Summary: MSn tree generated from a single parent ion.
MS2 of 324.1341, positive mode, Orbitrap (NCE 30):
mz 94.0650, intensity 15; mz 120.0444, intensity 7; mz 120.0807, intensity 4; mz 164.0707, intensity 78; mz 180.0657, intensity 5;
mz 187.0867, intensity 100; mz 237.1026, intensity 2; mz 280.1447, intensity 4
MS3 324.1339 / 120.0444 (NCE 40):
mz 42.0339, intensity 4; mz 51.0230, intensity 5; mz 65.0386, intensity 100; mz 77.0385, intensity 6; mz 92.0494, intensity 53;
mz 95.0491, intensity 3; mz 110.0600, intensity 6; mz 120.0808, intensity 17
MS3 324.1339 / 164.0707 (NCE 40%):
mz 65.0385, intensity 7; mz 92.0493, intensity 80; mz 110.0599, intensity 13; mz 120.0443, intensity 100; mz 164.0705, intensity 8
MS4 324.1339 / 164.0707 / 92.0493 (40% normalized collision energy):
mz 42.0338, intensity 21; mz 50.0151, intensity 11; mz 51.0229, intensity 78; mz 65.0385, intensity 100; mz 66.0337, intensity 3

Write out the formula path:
C18H18N3O3+, minus C11H12N2O2 gives C7H6NO+
C18H18N3O3+, minus C9H8N2O gives C9H10NO2+, minus C3H4O2 gives C6H6N+
adduct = [M+H]+
formula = C18H17N3O3
smiles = Cc1ccc(C(=O)OCCn2c(C)nc3ccccc3c2=O)cn1
